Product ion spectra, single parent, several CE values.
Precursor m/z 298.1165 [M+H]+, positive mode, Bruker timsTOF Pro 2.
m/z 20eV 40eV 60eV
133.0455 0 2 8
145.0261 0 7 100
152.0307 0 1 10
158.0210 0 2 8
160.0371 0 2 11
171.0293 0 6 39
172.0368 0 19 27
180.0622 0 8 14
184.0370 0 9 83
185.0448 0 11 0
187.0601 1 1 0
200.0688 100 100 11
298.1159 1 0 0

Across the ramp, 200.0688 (C10H9F3N+) is the base peak at the low end and 145.0261 (C7H4F3+) at the high end.
Interpreted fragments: 200.0688 C10H9F3N+, 185.0448 C9H6F3N+, 184.0370 C9H5F3N+, 180.0622 C10H8F2N+, 172.0368 C8H5F3N+, 171.0293 C8H4F3N+, 160.0371 C7H5F3N+, 145.0261 C7H4F3+. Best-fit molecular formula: C14H14F3N3O. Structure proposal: CCc1nnc(CN2CCCc3c(F)c(F)cc(F)c32)o1. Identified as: 1-[(5-ethyl-1,3,4-oxadiazol-2-yl)methyl]-5,6,8-trifluoro-1,2,3,4-tetrahydroquinoline.
